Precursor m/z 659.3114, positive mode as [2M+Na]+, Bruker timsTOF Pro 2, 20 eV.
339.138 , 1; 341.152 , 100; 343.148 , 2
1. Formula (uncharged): C14H26N2O4S
